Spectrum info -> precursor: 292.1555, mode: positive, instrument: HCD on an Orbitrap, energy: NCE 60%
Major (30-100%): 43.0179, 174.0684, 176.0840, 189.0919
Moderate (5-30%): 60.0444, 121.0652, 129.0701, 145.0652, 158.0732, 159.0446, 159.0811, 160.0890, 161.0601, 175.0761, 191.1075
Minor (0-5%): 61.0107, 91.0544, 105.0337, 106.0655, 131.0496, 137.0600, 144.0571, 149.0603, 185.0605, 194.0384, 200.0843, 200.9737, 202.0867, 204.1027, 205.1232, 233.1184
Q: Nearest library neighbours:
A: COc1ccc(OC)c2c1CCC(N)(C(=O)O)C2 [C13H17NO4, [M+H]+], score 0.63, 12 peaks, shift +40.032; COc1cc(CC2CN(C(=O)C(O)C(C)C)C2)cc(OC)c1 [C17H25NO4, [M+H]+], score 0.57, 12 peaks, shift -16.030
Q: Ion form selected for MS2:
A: [M+H]+
Q: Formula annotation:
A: C16H21NO4
Q: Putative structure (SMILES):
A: COc1ccc(OC)c2c1CCC(NC(C)=O)(C(C)=O)C2
